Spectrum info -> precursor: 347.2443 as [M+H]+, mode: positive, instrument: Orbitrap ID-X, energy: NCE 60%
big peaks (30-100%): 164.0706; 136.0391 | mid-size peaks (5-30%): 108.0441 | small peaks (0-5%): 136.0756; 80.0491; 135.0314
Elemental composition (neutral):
C19H30N4O2
Any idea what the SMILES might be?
c1c(C(=O)N2CCC(N3CCN(C)CC3)CC2)ccc(N)c1OCC
